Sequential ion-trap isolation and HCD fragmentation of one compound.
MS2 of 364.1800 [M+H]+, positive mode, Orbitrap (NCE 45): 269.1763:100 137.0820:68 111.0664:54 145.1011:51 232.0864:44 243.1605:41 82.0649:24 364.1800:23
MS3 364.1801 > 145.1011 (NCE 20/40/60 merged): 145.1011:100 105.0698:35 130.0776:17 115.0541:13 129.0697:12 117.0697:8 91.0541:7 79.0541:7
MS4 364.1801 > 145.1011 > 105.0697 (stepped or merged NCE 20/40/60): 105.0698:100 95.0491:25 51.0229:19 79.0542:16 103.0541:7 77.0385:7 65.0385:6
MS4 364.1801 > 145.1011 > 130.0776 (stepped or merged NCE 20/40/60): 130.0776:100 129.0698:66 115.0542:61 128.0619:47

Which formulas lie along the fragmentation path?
C17H26N5O2S+ -(C6H13N5O2S)-> C11H13+ -(C3H4)-> C8H9+
C17H26N5O2S+ -(C6H13N5O2S)-> C11H13+ -(CH3)-> C10H10+
Formula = C17H25N5O2S
Smiles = Cc1ccc(C2CCN(c3nnc(C(C)NS(C)(=O)=O)n3C)C2)cc1
